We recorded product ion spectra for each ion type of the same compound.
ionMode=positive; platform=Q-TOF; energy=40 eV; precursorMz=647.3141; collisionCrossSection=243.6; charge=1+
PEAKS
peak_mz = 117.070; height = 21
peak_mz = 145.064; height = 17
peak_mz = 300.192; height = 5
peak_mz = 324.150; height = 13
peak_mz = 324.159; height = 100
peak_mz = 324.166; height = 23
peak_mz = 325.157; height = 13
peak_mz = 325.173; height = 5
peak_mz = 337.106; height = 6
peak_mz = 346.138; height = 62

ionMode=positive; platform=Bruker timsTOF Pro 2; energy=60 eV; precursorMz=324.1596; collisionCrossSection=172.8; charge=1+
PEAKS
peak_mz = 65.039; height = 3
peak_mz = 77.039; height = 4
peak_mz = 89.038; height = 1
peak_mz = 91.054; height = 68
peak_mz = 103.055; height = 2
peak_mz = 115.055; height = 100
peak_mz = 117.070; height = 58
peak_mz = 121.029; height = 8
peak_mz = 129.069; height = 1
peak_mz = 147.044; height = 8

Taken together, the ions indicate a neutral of 323.1534 from 647.3141 as [2M+H]+, 323.1523 from 324.1596 as [M+H]+.
Question: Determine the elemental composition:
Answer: C20H21NO3
Question: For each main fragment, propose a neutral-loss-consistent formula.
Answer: from the [2M+H]+ precursor, 324.159 C20H22NO3+; 145.064 C10H9O+; 117.070 C9H9+
Question: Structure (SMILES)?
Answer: CN(CC1COc2ccccc2O1)C(=O)C1(c2ccccc2)CC1
